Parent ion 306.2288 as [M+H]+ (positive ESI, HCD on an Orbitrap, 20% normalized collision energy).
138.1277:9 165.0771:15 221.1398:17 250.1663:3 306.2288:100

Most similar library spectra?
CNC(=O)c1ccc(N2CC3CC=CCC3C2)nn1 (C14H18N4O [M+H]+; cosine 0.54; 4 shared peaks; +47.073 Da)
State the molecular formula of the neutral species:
C16H27N5O
Ion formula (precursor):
C16H28N5O+
Predicted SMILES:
CC(C)(C)n1cnc(C(=O)NC2CC(N3CCCCC3)C2)n1
